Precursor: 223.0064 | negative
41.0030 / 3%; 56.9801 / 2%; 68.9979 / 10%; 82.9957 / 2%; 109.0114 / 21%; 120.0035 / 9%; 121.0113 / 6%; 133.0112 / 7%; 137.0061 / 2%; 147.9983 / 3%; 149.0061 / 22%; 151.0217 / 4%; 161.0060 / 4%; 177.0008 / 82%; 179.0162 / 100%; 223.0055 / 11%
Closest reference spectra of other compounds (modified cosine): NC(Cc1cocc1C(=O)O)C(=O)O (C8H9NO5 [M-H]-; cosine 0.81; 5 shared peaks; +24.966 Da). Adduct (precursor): [M-H]-. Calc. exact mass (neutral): 224.0143. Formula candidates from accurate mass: C5H9ClN4O2S (+0.9 ppm), C7H6F2O6 (+1.9 ppm), C8H10F2OS2 (-2.0 ppm), C13H5ClN2 (-2.0 ppm), C10H8O4S (-2.9 ppm); 8 CHNOPSFCl formulas within 5 ppm. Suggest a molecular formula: C10H8O4S. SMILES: O=C(O)C(O)c1ccc(O)c2ccsc12. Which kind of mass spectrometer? Orbitrap ID-X, MSn scans merged into one pseudo-MS2. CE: stepped or merged NCE 15/20/40/60.
